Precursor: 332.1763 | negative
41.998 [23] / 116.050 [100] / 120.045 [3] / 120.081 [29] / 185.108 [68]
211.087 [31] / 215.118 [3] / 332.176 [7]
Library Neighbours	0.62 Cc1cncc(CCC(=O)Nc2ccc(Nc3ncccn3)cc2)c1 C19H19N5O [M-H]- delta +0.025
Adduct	[M-H]-
Formula	C21H23N3O
Groups	nitrile, urea, benzene ring, pyrrolidine
Smiles	CCc1ccc(NC(=O)N2CCCC2C(C#N)c2ccccc2)cc1
Instrument	Orbitrap ID-X
Collision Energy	15% (normalized)
